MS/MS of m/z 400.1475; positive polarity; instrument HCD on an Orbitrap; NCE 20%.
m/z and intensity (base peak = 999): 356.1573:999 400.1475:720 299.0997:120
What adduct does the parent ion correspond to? [M+H]+. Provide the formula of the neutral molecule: C21H19F2N3O3. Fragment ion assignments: 356.1573 C20H20F2N3O+, 299.0997 C17H13F2N2O+. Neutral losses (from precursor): CO2 (carbon dioxide) to 356.1573. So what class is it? Quinolines and derivatives / Phenylquinolines. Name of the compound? Difloxacin. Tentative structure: CN1CCN(c2cc3c(cc2F)c(=O)c(C(=O)O)cn3-c2ccc(F)cc2)CC1.
